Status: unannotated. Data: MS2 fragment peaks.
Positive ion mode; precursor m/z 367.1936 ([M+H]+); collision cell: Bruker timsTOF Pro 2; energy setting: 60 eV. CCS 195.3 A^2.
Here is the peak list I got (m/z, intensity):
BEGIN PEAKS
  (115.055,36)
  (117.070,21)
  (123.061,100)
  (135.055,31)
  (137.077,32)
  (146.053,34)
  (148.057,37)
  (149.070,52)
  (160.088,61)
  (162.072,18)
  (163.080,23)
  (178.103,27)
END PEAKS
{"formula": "C21H23FN4O", "groups": "tertiary amine; benzene ring; morpholine; aryl fluoride", "smiles": "Cc1cc(C2CN(Cc3nnc(-c4ccccc4)n3C)CCO2)ccc1F"}
